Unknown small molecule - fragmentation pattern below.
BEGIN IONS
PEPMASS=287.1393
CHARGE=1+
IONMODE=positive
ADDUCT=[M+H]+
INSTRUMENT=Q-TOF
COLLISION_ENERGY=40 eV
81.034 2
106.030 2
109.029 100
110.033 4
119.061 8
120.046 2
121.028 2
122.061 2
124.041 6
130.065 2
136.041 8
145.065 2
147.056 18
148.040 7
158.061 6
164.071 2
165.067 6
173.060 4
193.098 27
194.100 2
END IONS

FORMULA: C16H18N2O3
SMILES: NC1CCN(C(=O)c2occc2COc2ccccc2)C1
